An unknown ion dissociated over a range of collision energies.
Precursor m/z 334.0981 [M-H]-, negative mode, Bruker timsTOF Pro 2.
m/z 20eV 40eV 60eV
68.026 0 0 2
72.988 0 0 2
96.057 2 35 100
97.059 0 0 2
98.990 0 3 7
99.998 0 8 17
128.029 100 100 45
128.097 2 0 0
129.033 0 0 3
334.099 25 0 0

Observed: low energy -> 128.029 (C4H6N3S-) base peak; high energy -> 96.057 (C4H6N3-) base peak.
{"formula": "C14H17N5O3S", "smiles": "CCn1cnnc1SCCC(=O)Nc1cccc([N+](=O)[O-])c1C", "name": "3-[(4-ethyl-4H-1,2,4-triazol-3-yl)sulfanyl]-N-(2-methyl-3-nitrophenyl)propanamide"}
